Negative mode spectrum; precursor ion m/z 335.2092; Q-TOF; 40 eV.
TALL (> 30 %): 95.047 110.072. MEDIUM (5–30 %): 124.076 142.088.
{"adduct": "[M-H]-", "candidate_formulas": "C17H28N4O3 (+1.0 ppm), C17H28F4N2 (-7.1 ppm), C17H33FO3S (+9.0 ppm); 19 CHNOPSFCl formulas within 10 ppm", "formula": "C17H28N4O3", "fragments": "142.088 C7H12NO2-; 124.076 C7H10NO-; 110.072 C5H8N3-", "smiles": "Cc1cc(NC(=O)N2CC(C(=O)OC(C)(C)C)CCC2C)n(C)n1", "name": "tert-butyl 1-[(1,3-dimethyl-1H-pyrazol-5-yl)carbamoyl]-6-methylpiperidine-3-carboxylate"}
